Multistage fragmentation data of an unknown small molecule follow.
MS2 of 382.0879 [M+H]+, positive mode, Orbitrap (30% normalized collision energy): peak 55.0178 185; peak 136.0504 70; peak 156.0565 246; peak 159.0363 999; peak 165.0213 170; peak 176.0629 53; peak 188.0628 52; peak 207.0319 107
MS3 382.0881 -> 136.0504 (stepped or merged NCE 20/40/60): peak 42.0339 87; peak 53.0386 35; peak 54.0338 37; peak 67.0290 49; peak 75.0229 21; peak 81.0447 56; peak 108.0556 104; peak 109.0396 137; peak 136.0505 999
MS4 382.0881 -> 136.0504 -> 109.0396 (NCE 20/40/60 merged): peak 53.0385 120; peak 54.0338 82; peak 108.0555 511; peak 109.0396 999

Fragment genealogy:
C16H15ClF2N5O2+ -(C10H9ClF2N2O)-> C6H6N3O+ -(CHN)-> C5H5N2O+
Elemental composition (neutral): C16H14ClF2N5O2
Give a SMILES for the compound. c1c(C(=O)NCCc2nc(-c3ccc(Cl)cc3)no2)c(C(F)F)nn1C
